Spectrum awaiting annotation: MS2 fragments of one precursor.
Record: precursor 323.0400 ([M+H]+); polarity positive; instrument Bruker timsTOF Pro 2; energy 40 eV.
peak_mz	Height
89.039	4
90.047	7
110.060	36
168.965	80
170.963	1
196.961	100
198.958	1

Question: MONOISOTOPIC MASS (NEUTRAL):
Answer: 322.0317
Question: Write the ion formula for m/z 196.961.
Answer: C8H6BrO+
Question: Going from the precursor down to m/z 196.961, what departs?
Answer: C6H10N2O
Question: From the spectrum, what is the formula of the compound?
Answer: C14H15BrN2O2
Question: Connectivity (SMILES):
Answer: c1(CNC(=O)c2cc(C)cc(Br)c2)nc(C)c(C)o1
